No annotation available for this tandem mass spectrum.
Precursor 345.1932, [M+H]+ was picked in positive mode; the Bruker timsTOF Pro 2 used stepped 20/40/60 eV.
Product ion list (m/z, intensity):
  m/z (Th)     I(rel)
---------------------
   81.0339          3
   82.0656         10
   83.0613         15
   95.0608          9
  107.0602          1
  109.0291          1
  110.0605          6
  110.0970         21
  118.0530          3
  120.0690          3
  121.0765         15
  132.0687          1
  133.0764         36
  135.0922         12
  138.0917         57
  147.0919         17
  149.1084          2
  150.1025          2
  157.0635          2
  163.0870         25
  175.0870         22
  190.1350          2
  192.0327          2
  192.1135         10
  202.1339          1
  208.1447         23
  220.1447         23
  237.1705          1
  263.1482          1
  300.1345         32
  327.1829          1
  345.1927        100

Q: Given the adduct [M+H]+, what is the neutral mass? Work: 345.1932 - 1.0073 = 344.1859 Da.
41 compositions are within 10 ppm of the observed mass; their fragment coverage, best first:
C11H21FN10O2 +7.6 ppm, 95%
C18H24N4O3 +3.1 ppm, 94%
C12H25N8O2P +6.1 ppm, 94%
C13H25ClN8O +5.6 ppm, 87%
Equal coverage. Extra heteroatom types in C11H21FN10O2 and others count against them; C18H24N4O3 stands (+3.1 ppm, RDBE 9).
Which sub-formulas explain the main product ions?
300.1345 C16H18N3O3+, loss of dimethylamine or ethylamine (C2H7N)
208.1447 C11H18N3O+, loss of C7H7NO2
163.0870 C9H11N2O+, loss of C9H14N2O2
138.0917 C8H12NO+, loss of C10H13N3O2
133.0764 C8H9N2+, loss of C10H16N2O3
Observed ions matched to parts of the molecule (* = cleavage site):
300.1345 *C(=O)CCC(CNC(=O)Cc1ccco1)C(*)c1nccn1C
208.1447 *C1CCC(=O)N(CC)C1c1nccn1C
138.0917 *CC1CCC(=O)N(CC)C1*
All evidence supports C18H24N4O3 with the connectivity c1coc(CC(=O)NCC2CCC(=O)N(CC)C2c2nccn2C)c1.
